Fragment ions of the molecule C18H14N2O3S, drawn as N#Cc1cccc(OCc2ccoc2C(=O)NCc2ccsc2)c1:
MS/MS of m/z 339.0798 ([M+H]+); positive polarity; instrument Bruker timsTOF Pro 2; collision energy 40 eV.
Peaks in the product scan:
[91.0542,3], [97.0108,100], [99.0067,5], [115.0548,3], [135.0268,8], [163.0220,39],
[165.0181,2], [191.0168,26]
